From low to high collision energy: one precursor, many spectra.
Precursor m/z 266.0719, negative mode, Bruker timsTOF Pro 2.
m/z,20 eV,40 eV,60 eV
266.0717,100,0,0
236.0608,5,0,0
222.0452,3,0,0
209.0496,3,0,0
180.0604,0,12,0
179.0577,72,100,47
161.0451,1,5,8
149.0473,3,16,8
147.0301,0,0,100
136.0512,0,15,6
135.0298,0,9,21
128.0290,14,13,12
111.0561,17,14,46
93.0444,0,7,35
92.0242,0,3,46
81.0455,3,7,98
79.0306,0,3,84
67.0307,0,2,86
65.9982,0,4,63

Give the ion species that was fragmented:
[M-H]-
Can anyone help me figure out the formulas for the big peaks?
136.0512 C6H6N3O-, 128.0290 C4H6N3S-, 111.0561 C5H7N2O-, 93.0444 C5H5N2-, 92.0242 C4H2N3-, 81.0455 C4H5N2-, 79.0306 C4H3N2-, 67.0307 C3H3N2-
Suggest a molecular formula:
C10H13N5O2S
Best-matching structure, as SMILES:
CCc1nnc(NC(=O)c2cnn(CCO)c2)s1
